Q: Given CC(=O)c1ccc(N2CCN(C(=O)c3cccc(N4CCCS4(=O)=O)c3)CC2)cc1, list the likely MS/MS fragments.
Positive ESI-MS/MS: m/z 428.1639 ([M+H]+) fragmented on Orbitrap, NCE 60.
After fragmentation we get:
- Big peaks, > 30 %: 224.037 [C10H10NO3S+]
- Mid-size peaks, 5–30 %: 104.049 [C7H6N+] 105.069 117.057 [C8H7N+] 122.060 132.044 [C8H6NO+] 132.080 [C9H10N+] 214.053
- Small peaks, ≤ 5 %: 118.065 [C8H8N+] 120.044 [C7H6NO+] 121.052 [C7H7NO+] 131.073 [C9H9N+] 146.060 [C9H8NO+] 147.067 [C9H9NO+] 148.075 [C9H10NO+] 150.091 [C9H12NO+]
